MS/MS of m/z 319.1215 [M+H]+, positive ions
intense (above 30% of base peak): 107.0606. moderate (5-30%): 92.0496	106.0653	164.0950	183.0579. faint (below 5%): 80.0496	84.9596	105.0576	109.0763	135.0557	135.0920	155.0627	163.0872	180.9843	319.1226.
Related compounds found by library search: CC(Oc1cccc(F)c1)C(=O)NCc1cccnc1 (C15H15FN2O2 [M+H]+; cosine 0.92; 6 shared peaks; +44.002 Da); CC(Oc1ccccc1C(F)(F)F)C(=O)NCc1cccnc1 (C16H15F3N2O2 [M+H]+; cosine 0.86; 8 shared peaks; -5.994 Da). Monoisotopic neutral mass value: 318.1135. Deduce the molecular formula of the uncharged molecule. C17H19ClN2O2. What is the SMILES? Cc1cc(OC(C)C(=O)NCc2cccnc2)cc(C)c1Cl. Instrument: Orbitrap ID-X. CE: NCE 45.
